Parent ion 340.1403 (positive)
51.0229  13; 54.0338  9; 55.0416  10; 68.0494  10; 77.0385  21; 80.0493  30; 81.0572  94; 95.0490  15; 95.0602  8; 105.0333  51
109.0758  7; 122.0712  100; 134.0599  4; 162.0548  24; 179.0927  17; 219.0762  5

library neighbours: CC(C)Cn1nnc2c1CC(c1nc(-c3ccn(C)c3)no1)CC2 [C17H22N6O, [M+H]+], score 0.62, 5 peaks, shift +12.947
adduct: [M+H]+
formula: C17H17N5O3
fragments: 179.0927 C8H11N4O+, 162.0548 C9H8NO2+, 122.0712 C6H8N3+, 105.0333 C7H5O+, 81.0572 C5H7N+, 80.0493 C5H6N+, 77.0385 C6H5+, 51.0229 C4H3+
smiles: Cn1cccc1-c1noc(CNC(=O)CNC(=O)c2ccccc2)n1
instrument: Orbitrap ID-X, MSn scans merged into one pseudo-MS2
collision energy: merged NCE 15/20/40/60
